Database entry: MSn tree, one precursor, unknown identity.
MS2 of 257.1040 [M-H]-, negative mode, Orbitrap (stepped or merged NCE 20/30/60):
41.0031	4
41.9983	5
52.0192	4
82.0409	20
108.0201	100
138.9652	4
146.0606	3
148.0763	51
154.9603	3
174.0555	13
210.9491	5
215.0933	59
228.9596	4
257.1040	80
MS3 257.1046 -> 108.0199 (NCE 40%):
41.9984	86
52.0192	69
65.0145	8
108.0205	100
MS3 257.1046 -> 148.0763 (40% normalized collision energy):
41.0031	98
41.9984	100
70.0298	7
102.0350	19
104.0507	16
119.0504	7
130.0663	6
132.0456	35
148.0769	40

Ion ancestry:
C13H13N4O2- -(C9H11NO)-> C4H2N3O-
C13H13N4O2- -(C4H3N3O)-> C9H10NO-
FORMULA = C13H14N4O2
SMILES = CC(=O)NC(C(=O)Nc1ccn[nH]1)c1ccccc1
